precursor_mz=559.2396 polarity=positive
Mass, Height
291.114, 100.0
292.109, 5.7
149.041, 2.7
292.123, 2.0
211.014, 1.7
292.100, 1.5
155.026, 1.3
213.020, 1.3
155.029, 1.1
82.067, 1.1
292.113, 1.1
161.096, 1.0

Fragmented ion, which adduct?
[2M+Na]+
What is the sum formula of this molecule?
C13H20N2O2S
Propose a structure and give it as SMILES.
n1sc(C)cc1C(=O)N1CCCC(CCO)CC1
Instrument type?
Bruker timsTOF Pro 2
Collision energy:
60 eV
CCS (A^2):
228.0
